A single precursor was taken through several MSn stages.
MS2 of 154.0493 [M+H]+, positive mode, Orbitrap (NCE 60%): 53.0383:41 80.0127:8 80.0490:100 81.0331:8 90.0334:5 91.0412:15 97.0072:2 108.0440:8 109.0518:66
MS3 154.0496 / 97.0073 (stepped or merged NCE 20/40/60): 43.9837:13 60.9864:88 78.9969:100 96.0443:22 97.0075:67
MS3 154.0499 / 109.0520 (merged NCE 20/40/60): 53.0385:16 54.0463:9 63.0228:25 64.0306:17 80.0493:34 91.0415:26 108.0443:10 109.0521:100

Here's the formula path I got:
C7H8NO3+, minus CHO2 gives C6H7NO+
Formula	C7H7NO3
Smiles	O=C(O)Cc1ccc(=O)[nH]c1
